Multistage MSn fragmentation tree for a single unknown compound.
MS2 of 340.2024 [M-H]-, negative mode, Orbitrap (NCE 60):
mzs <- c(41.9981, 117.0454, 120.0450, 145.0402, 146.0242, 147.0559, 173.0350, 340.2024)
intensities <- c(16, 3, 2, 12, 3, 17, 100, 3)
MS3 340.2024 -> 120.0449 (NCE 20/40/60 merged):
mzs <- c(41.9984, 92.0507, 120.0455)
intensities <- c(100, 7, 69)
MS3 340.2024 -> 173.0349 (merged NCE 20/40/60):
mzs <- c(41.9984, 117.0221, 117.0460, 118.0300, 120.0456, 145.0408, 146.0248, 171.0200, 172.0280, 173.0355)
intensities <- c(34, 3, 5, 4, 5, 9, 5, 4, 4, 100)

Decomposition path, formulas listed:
C20H26N3O2- -(C13H20N2O)-> C7H6NO-
C20H26N3O2- -(C11H21N)-> C9H5N2O2-
- Which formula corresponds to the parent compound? C20H27N3O2
- SMILES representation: O=C1NCc2c(NC(=O)N3CCCC4(CCCCC4)CC3)cccc21
